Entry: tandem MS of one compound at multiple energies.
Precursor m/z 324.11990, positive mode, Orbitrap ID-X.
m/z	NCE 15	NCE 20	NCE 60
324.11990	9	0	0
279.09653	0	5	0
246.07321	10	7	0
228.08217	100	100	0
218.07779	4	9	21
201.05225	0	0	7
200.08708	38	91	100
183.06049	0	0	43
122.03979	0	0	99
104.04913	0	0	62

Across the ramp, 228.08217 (C14H11FNO+) is the base peak at the low end and 200.08708 (C13H11FN+) at the high end.
{"adduct": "[M+H]+", "formula": "C20H15F2NO", "smiles": "NC(=O)C(c1ccccc1)(c1ccc(F)cc1)c1ccc(F)cc1", "name": "Senicapoc"}
